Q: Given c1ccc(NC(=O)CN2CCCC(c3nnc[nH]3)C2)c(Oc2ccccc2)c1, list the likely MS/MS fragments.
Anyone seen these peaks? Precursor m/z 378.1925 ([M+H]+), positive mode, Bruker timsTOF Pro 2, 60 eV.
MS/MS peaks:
mass: 78.034 95.061 96.056 96.081 122.072 136.087 137.083 165.114
norm. int.: 7 9 16 12 100 9 6 44
Ion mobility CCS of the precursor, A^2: 195.3
